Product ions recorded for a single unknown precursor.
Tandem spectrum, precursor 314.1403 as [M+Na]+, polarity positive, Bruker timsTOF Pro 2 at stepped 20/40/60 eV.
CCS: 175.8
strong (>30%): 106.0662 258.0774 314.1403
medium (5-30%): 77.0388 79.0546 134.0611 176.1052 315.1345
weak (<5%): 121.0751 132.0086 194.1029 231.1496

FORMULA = C13H25NO4S
GROUPS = amide, alcohol
SMILES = CC(C)(C)S(=O)(=O)CCNC(=O)C1(O)CCCCC1
